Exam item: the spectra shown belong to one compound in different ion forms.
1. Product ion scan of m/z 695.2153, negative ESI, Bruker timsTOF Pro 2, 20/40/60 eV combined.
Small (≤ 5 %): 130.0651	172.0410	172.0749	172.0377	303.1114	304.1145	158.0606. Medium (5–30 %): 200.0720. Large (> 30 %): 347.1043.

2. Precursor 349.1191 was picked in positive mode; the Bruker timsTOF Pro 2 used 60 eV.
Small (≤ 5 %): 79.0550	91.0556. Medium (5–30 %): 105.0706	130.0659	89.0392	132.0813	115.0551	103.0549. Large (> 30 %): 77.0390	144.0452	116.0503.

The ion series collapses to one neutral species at 348.1113 from 695.2153 as [2M-H]-; 348.1118 from 349.1191 as [M+H]+.
Best-fit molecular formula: C20H16N2O4
Determine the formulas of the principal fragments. from the [M+H]+ precursor, 144.0452 C9H6NO+, 130.0659 C9H8N+, 116.0503 C8H6N+, 105.0706 C8H9+, 77.0390 C6H5+
Translate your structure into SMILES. O=C(O)C1Cc2ccccc2CN1C(=O)c1cc(-c2ccccc2)no1
